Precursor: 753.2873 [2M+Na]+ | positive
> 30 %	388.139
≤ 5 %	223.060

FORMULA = C19H19N5O3
FRAGMENTS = 388.139 C19H19N5NaO3+
INSTRUMENT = Bruker timsTOF Pro 2
COLLISION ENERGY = 20 eV
CCS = 252.9
